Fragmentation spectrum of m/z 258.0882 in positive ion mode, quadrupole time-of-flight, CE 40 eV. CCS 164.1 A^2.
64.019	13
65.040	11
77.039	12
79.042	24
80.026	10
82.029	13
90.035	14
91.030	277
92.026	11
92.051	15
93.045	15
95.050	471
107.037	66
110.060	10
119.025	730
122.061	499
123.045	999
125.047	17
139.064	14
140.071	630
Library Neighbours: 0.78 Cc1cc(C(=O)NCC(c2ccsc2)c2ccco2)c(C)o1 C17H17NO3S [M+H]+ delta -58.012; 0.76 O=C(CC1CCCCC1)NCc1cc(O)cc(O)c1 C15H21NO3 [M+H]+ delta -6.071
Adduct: [M+H]+
Candidate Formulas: C13H11N3O3 (+3.4 ppm), C9H17ClFNO4 (-8.1 ppm), C8H11F4N3O2 (+8.5 ppm); 22 CHNOPSFCl formulas within 10 ppm
Formula: C13H11N3O3
Fragments: 140.071 C7H10NO2+; 123.045 C7H7O2+; 122.061 C7H8NO+; 119.025 C6H3N2O+; 95.050 C6H7O+
Smiles: COc1ccc(O)c(NC(=O)c2cc(C#N)c[nH]2)c1
Name: 4-cyano-N-(2-hydroxy-5-methoxyphenyl)-1H-pyrrole-2-carboxamide
